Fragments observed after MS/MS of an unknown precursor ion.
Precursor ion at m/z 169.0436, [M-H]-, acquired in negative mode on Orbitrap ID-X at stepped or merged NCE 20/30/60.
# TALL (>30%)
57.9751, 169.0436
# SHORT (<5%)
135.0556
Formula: C7H10N2OS
Smiles: CCCc1cc(=O)nc(S)[nH]1
Name: propylthiouracil
